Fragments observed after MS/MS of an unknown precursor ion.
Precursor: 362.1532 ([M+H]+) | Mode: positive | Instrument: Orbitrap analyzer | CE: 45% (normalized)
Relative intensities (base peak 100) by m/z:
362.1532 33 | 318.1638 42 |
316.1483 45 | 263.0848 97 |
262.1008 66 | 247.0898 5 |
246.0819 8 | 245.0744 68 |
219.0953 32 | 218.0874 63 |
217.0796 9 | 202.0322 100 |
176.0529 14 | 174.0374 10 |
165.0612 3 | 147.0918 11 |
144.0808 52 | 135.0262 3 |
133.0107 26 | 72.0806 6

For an [M+H]+ ion, the uncharged species has mass 362.1532 - 1.0073 = 361.1459 Da.
Q: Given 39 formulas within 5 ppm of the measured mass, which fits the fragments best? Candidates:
C18H23N3O3S -0.2 ppm, 100%
C12H22F3N3O6 -0.4 ppm, 90%
C9H25FN7O3PS -0.6 ppm, 93%
Chosen: C18H23N3O3S. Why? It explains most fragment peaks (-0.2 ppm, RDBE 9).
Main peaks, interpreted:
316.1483 C17H22N3OS+, loss of formic acid (or H2O + CO) (CH2O2)
262.1008 C13H16N3OS+, loss of C5H8O2
245.0744 C13H13N2OS+, loss of C5H11NO2
218.0874 C12H14N2S+, loss of C6H10NO3
202.0322 C11H8NOS+, loss of C7H16N2O2
Fragment-to-structure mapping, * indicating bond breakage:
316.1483 *C(NC(=O)Cc1csc(-c2ccnc(CCC)c2)n1)C(C)C
262.1008 *NC(=O)Cc1csc(-c2ccnc(CCC)c2)n1
245.0744 *C(=O)Cc1csc(-c2ccnc(CCC)c2)n1
218.0874 *Cc1csc(-c2ccnc(CCC)c2)n1
Correct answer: CC(C)C(NC(=O)Cc1csc(-c2ccnc(CCC)c2)n1)C(=O)O with formula C18H23N3O3S
Stereochemistry: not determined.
